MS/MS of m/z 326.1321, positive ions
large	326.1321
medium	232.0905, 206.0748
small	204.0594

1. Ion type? [M+H]+
2. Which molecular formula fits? C18H19N3OS
3. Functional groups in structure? thioether; benzene ring
4. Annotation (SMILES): Cc1cccc(-n2c(C)nnc2SCCOc2ccccc2)c1
5. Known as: 3-methyl-4-(3-methylphenyl)-5-(2-phenoxyethylsulfanyl)-1,2,4-triazole
6. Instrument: Orbitrap ID-X
7. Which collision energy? NCE 20
